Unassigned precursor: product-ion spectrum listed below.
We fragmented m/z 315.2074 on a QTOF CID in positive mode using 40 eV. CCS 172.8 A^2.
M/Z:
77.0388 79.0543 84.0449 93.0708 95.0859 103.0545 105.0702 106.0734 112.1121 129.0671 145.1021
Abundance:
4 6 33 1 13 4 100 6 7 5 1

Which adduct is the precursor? [M+H]+
Calc. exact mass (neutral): 314.1994
Calculated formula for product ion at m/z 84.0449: C4H6NO+
Give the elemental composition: C19H26N2O2
How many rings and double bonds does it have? 8
Structure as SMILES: Cc1ccccc1C1(CNC(=O)C2CCC(=O)N2)CCCCC1
